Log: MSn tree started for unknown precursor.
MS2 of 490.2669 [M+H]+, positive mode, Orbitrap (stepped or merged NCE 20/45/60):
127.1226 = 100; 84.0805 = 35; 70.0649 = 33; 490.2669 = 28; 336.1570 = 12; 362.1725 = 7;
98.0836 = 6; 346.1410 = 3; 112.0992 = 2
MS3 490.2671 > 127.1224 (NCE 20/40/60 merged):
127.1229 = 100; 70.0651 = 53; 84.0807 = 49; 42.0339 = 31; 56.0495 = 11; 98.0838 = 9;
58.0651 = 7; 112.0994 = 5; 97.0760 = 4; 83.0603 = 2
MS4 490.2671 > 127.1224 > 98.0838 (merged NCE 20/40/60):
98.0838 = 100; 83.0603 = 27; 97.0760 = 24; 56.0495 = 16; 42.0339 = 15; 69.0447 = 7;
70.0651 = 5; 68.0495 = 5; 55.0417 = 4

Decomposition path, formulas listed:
C25H32N9O2+ -(C18H17N7O2)-> C7H15N2+ -(C2H5)-> C5H10N2+
formula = C25H31N9O2
smiles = COc1nn(C)cc1Nc1nccc(-c2c[nH]c3c(NC(=O)C(C)N4CCN(C)CC4)cccc23)n1
name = golidocitinib
